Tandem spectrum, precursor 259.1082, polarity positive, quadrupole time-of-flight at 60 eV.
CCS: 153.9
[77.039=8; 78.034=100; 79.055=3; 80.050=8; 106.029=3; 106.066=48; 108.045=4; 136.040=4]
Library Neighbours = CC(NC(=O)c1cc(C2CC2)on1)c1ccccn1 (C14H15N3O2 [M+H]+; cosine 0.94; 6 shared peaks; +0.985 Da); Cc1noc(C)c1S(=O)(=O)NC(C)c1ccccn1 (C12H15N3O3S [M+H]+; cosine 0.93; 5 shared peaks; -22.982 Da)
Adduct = [M+H]+
Candidate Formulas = C7H14N8OS (-0.8 ppm), C9H17F3N2OS (-1.7 ppm), C14H14N2O3 (+1.9 ppm), C9H14F4N2O2 (+6.9 ppm); 25 CHNOPSFCl formulas within 10 ppm
Formula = C14H14N2O3
Smiles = c1ccnc(C(C)OC(=O)c2cccnc2OC)c1
